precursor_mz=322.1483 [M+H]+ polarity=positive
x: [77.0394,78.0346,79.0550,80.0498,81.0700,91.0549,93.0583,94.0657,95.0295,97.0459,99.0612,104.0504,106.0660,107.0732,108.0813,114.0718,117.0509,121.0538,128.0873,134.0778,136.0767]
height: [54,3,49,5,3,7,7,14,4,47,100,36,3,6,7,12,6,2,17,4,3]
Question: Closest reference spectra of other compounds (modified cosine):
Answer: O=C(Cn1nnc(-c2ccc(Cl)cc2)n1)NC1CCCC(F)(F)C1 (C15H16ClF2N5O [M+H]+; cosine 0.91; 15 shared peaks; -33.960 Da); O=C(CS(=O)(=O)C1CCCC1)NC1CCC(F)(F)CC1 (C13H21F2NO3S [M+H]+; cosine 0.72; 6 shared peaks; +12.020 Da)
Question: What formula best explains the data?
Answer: C15H17F2N5O
Question: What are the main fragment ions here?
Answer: 128.0873 C7H11FN+, 117.0509 C6H7F2+, 114.0718 C6H9FN+, 108.0813 C7H10N+, 99.0612 C6H8F+, 95.0295 C6H4F+, 94.0657 C6H8N+, 80.0498 C5H6N+
Question: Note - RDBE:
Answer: 9
Question: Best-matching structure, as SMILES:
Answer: O=C(Cn1nnc(-c2ccccc2)n1)NC1CCC(F)(F)CC1
Question: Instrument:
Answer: Bruker timsTOF Pro 2
Question: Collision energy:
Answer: 60 eV
Question: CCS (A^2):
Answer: 182.7
